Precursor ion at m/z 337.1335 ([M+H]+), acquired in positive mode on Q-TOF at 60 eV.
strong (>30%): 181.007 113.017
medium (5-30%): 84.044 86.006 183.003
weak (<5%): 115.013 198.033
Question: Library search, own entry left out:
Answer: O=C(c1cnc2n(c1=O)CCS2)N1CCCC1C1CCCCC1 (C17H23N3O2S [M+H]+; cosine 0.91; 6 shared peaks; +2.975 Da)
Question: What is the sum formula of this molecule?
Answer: C15H20N4O3S
Question: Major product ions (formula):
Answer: 181.007 C7H5N2O2S+; 113.017 C4H5N2S+; 84.044 C4H6NO+
Question: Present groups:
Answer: amide; lactam; thioether; pyrimidine
Question: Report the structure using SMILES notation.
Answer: CC(C)(C)N1CC(NC(=O)c2cnc3n(c2=O)CCS3)CC1=O
